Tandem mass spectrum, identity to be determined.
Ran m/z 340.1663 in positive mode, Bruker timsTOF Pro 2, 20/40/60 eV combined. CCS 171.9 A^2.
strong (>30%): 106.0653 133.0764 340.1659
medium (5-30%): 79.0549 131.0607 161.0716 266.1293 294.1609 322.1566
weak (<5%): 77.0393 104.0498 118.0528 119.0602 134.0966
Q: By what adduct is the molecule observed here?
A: [M+H]+
Q: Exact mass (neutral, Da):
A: 339.1583
Q: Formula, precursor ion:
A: C19H22N3O3+
Q: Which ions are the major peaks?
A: 266.1293 C16H16N3O+, 161.0716 C9H9N2O+, 133.0764 C8H9N2+, 131.0607 C8H7N2+, 106.0653 C7H8N+
Q: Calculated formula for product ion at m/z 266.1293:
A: C16H16N3O+
Q: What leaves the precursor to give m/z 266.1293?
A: C3H6O2
Q: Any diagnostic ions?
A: 77.0393 = phenyl
Q: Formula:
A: C19H21N3O3
Q: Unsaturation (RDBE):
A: 11
Q: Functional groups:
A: carboxylic acid; amide; benzene ring; pyrimidine
Q: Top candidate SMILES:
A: CC(Cc1ccc(NC(=O)C2CCc3ncncc3C2)cc1)C(=O)O
Q: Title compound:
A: 2-methyl-3-[4-(5,6,7,8-tetrahydroquinazoline-6-amido)phenyl]propanoic acid
